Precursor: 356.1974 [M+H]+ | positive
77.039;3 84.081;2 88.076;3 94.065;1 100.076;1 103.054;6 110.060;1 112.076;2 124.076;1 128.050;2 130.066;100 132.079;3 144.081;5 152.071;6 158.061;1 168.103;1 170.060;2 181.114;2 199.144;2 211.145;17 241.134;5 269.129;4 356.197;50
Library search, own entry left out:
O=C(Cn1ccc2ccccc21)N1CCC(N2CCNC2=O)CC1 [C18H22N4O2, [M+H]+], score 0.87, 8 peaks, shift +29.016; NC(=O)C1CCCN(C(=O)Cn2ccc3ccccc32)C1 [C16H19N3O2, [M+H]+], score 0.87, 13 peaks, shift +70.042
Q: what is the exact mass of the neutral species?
355.1896
Determine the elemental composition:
C20H25N3O3
What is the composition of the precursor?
C20H26N3O3+
What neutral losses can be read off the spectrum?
C4H9NO (morpholine) to 269.129
Which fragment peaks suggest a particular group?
77.039 = phenyl
Resolved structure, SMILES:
O=C(Cn1ccc2ccccc21)N1CCCC(C(=O)N2CCOCC2)C1
Which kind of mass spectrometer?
Bruker timsTOF Pro 2
CE:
20/40/60 eV combined
CCS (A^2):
183.5
